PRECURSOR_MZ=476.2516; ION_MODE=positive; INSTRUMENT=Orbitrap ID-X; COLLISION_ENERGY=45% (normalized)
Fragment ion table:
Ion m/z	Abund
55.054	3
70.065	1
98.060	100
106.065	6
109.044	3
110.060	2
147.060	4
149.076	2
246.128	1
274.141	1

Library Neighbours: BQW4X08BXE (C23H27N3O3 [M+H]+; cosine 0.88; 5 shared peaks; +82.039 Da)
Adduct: [M+H]+
Candidate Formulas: C24H43ClNO2PS (+0.5 ppm), C29H31F2N3O (+1.7 ppm), C13H31F6N9O3 (-2.3 ppm), C22H41Cl2F2NO3 (+2.5 ppm), C19H29F4N9O (+2.5 ppm); 75 CHNOPSFCl formulas within 5 ppm
Formula: C29H31F2N3O
Groups: lactam, tertiary amine, aniline nitrogen, benzene ring, piperidine, aryl fluoride
Name: Fluspirilene
Smiles: O=C1NCN(c2ccccc2)C12CCN(CCCC(c1ccc(F)cc1)c1ccc(F)cc1)CC2
